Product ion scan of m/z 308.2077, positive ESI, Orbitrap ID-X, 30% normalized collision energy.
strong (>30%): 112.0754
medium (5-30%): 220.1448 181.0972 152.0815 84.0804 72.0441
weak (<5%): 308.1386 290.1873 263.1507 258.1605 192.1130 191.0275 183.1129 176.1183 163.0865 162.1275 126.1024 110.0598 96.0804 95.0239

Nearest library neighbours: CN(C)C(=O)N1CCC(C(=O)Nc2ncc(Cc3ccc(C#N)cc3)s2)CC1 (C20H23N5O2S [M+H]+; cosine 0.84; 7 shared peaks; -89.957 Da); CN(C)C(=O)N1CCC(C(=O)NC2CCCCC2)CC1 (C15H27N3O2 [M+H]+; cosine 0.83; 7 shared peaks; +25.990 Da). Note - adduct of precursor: [M+H]+. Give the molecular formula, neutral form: C15H25N5O2. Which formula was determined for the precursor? C15H26N5O2+. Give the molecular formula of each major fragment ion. 181.0972 C9H13N2O2+; 112.0754 C6H10NO+; 84.0804 C5H10N+. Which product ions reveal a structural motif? 84.0804 = tetrahydropyridinium (piperidine type). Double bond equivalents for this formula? 6. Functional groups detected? amide; urea; piperidine; pyrazole. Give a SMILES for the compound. CCc1nn(C)cc1NC(=O)C1CCN(C(=O)N(C)C)CC1.
